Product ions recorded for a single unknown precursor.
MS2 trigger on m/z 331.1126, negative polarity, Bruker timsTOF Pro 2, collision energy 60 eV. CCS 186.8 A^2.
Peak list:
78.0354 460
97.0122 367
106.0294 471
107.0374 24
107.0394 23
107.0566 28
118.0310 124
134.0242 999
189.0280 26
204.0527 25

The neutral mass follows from [M-H]- as 331.1126 + 1.0073 = 332.1199 Da.
formula_candidates=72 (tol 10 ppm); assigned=C17H20N2O3S; error=+1.2 ppm; rdbe=9
Fragments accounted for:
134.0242 C7H4NO2-, loss of C10H15NOS
118.0310 C7H4NO-, loss of C10H15NO2S
106.0294 C6H4NO-, loss of C11H15NO2S
97.0122 C5H5S-, loss of C12H14N2O3
78.0354 C5H4N-, loss of C12H15NO3S
Taken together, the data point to CCN(CC(=O)Nc1ccc(OC)cc1)C(=O)c1ccc(C)s1 (C17H20N2O3S).
